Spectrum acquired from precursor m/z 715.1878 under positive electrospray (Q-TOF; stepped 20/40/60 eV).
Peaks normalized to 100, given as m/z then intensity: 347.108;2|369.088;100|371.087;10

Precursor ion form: [2M+Na]+. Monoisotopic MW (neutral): 346.0987. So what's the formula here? C17H18N2O4S.
